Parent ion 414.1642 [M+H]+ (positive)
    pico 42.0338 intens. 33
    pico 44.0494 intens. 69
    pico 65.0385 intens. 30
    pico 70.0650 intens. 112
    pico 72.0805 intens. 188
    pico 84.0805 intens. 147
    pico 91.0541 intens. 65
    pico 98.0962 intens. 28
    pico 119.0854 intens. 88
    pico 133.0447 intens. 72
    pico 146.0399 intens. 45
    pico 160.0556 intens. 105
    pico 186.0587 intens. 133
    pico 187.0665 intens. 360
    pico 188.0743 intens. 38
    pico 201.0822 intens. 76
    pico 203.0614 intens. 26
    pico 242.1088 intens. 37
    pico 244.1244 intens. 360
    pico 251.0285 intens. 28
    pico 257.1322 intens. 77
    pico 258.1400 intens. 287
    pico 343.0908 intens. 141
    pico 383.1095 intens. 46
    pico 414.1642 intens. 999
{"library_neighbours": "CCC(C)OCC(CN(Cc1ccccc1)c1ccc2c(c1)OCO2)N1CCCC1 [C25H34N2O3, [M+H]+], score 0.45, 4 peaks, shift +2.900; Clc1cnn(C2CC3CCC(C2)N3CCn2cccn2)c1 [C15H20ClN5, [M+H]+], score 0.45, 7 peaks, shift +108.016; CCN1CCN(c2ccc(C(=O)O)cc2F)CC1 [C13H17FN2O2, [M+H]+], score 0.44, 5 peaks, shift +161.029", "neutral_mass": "413.1573", "candidate_formulas": "C22H24FN3O2S (-1.0 ppm), C17H25ClFN7S (+1.1 ppm), C13H26F2N7O2PS (-1.2 ppm), C11H27ClF3N7O2S (-4.4 ppm); 68 CHNOPSFCl formulas within 5 ppm", "formula": "C22H24FN3O2S", "fragments": "258.1400 C15H17FN3+, 244.1244 C14H15FN3+, 187.0665 C11H8FN2+, 84.0805 C5H10N+, 72.0805 C4H10N+", "smiles": "c1nc2ccc(F)cc2c(N2CCN(CC)CC2)c1S(=O)(=O)c1ccc(C)cc1", "instrument": "Orbitrap ID-X, MSn scans merged into one pseudo-MS2", "collision_energy": "NCE 20/40/45/60 merged"}
